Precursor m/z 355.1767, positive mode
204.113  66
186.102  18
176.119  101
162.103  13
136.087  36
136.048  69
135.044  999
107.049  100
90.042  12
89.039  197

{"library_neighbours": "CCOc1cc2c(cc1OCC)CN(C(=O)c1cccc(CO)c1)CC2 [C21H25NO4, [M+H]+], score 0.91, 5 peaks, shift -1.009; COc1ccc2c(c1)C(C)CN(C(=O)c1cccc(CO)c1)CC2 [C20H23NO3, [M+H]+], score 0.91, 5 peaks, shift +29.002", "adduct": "[M+H]+", "formula": "C19H22N4O3", "fragments": "176.119 C10H14N3+, 135.044 C8H7O2+, 89.039 C7H5+", "smiles": "Cc1nccc(CN2CCCC(NC(=O)c3cccc(CO)c3)C2=O)n1", "instrument": "Bruker timsTOF Pro 2", "collision_energy": "40 eV", "ccs": "184.2"}
